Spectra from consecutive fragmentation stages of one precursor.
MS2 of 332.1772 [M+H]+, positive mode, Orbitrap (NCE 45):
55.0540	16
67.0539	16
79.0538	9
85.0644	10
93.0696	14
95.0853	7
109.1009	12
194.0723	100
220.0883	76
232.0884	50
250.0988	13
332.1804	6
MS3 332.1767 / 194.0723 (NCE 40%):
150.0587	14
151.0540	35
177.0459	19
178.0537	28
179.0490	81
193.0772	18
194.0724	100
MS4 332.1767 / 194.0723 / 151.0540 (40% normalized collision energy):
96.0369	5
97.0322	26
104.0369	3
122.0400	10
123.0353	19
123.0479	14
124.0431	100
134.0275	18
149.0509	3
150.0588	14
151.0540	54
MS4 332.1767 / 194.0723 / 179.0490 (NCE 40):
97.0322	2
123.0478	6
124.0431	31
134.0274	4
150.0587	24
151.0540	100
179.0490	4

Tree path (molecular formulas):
C18H23FN3O2+, minus C9H14O gives C9H9FN3O+, minus C2H3O gives C7H6FN3+
C18H23FN3O2+, minus C9H14O gives C9H9FN3O+, minus CH3 gives C8H6FN3O+
Formula: C18H22FN3O2
Smiles: COc1ccc2c(NC3CCOC4(CCCC4)C3)ncnc2c1F
